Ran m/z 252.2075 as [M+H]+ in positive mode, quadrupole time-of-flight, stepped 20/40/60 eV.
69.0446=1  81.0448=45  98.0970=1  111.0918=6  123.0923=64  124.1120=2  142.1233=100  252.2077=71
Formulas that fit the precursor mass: C14H25N3O (+1.8 ppm), C11H26FN3O2 (-2.7 ppm), C7H22FN9 (+8.0 ppm). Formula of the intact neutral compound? C14H25N3O. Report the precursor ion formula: C14H26N3O+. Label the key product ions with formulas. 142.1233 C8H16NO+, 123.0923 C7H11N2+, 111.0918 C6H11N2+, 81.0448 C4H5N2+. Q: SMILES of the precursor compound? CC(O)C1CCCN(Cc2nccn2C(C)C)C1.
